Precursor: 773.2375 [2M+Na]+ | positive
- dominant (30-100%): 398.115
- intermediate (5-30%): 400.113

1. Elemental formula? C18H21N3O4S
2. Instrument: Bruker timsTOF Pro 2
3. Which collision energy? 20 eV
4. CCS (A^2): 277.3
